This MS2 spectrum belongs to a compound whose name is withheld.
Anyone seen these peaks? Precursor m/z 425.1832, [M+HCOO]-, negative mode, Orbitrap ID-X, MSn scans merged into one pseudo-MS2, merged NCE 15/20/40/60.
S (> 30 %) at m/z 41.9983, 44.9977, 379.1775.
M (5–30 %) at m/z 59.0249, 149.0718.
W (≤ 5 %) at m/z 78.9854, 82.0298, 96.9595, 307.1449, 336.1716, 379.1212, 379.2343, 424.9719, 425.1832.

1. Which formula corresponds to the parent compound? C21H24N4O3
2. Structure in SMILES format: NC(=O)NCc1ccc(C(=O)NCC2CC(=O)N(Cc3ccccc3)C2)cc1
